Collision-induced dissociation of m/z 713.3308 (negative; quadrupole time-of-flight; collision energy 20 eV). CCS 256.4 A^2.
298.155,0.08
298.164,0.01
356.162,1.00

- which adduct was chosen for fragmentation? [2M-H]-
- Composition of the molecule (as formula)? C19H23N3O4
- Fragmentation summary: 356.162 C19H22N3O4-; 298.155 C17H20N3O2-
- Rings/DBs: 10
- Proposed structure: Cc1cc(C(=O)N2CCCC(n3cccn3)C2)cc(C)c1OCC(=O)O
